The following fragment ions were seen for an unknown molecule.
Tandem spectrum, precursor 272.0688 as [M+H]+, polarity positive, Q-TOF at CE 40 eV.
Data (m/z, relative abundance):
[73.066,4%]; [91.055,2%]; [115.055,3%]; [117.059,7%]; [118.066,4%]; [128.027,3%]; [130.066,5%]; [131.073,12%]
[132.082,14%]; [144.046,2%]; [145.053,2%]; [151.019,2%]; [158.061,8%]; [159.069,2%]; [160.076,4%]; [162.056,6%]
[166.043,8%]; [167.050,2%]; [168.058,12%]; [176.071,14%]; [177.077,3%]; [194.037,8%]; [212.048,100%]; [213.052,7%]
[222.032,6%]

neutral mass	271.0611
precursor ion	C12H15ClNO4+
fragments	212.048 C10H11ClNO2+, 176.071 C10H10NO2+, 168.058 C9H11ClN+
formula	C12H14ClNO4
rdbe	6
groups	carboxylic acid, amide, methoxy, benzene ring, aryl chloride
smiles	COC(C)(C)C(=O)Nc1ccc(Cl)c(C(=O)O)c1
